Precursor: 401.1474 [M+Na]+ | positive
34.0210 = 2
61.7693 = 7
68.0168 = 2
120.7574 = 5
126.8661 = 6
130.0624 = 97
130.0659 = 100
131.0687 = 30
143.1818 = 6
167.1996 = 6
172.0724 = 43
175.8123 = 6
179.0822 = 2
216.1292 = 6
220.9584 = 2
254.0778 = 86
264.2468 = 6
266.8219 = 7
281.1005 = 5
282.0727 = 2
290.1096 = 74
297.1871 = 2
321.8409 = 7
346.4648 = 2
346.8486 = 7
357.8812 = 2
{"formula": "C22H22N2O4", "fragments": "254.0778 C13H13NNaO3+; 172.0724 C9H11NNaO+; 130.0659 C9H8N+", "smiles": "CC(=O)N1C=Cc2ccccc2C1CC(=O)NC(Cc1ccccc1)C(=O)O", "name": "2-[2-(2-acetyl-1,2-dihydroisoquinolin-1-yl)acetamido]-3-phenylpropanoic acid", "instrument": "Bruker timsTOF Pro 2", "collision_energy": "40 eV", "ccs": "268.9"}
